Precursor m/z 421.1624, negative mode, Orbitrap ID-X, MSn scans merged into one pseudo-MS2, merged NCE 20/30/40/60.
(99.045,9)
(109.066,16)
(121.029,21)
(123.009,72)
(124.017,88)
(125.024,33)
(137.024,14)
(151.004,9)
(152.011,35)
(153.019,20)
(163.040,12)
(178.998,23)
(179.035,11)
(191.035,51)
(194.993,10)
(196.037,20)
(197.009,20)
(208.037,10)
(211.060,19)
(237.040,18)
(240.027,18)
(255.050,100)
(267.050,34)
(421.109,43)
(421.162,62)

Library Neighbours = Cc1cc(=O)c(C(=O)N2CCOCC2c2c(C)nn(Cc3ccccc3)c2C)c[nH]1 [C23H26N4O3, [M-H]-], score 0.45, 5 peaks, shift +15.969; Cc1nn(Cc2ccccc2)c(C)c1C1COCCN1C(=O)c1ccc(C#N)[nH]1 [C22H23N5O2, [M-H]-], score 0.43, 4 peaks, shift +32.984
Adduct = [M+Cl]-
Candidate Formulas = C13H31N4O7P (-0.1 ppm), C16H22N10O2 (+0.7 ppm), C19H30O8 (-2.8 ppm), C23H30O3S (+3.7 ppm); 38 CHNOPSFCl formulas within 5 ppm
Formula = C19H30O8
Precursor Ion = C19H30ClO8-
Fragments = 211.060 C10H11O5-; 153.019 C7H5O4-; 137.024 C7H5O3-; 125.024 C6H5O3-; 124.017 C6H4O3-; 123.009 C6H3O3-; 121.029 C7H5O2-; 109.066 C7H9O-
Np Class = Terpenoids / Apocarotenoids / Megastigmanes
Smiles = CC1=CC(=O)CC(C)(C)C1C=CC(CO)OC1OC(CO)C(O)C(O)C1O
